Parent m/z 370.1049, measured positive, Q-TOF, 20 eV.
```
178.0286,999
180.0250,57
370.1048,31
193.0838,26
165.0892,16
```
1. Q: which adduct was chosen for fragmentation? [M+H]+
2. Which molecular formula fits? C13H18F3N3O4S
3. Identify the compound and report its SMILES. FC(F)(F)C1CCC(CC(=O)Nc2nc(CS(C)(=O)=O)no2)CC1
